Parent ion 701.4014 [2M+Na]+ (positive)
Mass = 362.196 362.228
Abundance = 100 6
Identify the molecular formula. C19H25N5O. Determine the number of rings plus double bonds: 10. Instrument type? Bruker timsTOF Pro 2. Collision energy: 40 eV. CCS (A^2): 254.2.
